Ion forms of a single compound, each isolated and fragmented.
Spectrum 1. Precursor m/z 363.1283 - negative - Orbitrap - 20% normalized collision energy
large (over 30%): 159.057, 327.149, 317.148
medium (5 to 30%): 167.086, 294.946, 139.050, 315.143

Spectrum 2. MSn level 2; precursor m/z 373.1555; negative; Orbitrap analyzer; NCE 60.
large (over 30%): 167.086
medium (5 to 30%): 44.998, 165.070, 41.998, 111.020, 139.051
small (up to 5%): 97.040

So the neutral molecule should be 328.1589 from 363.1283 as [M+Cl]-; 328.1573 from 373.1555 as [M+HCOO]-.
FORMULA: C19H21FN2O2
FRAGMENTS: from the [M+Cl]- precursor, 167.086 C13H11-
SMILES: CC(NC(=O)C(c1ccccc1)c1ccccc1)C(=O)NCCF
